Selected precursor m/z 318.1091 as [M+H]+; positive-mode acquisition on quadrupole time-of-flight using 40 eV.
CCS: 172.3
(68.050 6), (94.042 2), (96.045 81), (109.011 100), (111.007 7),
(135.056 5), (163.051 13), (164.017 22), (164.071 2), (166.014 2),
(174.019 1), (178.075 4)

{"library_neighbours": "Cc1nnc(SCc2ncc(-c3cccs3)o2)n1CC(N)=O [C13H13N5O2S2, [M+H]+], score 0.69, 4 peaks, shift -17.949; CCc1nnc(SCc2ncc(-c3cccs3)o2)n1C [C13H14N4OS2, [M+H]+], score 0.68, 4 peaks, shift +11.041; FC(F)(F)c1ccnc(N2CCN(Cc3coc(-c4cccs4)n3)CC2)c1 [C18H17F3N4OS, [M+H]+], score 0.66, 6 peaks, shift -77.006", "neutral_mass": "317.1012", "candidate_formulas": "C9H21Cl2N5O3 (-1.0 ppm), C15H15N3O5 (+2.1 ppm), C14H20ClNO5 (-3.7 ppm); 51 CHNOPSFCl formulas within 10 ppm", "formula": "C15H15N3O5", "fragments": "163.051 C8H7N2O2+, 96.045 C5H6NO+, 68.050 C4H6N+", "smiles": "COc1ccc(-c2noc(=O)n2Cc2cc(C)no2)cc1OC"}
